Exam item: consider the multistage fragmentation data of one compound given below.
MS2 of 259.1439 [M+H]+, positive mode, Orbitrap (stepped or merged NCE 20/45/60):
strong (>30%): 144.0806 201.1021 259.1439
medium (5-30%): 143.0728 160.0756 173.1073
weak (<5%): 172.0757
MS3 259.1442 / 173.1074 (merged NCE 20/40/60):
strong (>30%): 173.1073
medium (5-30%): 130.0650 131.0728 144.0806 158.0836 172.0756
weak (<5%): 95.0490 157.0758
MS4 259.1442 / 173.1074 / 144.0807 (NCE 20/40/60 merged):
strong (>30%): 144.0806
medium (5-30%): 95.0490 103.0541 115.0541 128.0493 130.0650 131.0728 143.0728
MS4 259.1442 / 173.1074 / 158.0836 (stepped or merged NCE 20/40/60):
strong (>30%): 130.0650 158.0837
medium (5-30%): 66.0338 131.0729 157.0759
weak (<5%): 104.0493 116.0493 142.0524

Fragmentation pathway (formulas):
C15H19N2O2+, minus C4H6O2 gives C11H13N2+, minus CH3N gives C10H10N+
C15H19N2O2+, minus C4H6O2 gives C11H13N2+, minus CH3 gives C10H10N2+
{"formula": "C15H18N2O2", "smiles": "Cc1cc(C(=O)N(C)C(C)CO)c2ccccc2n1"}
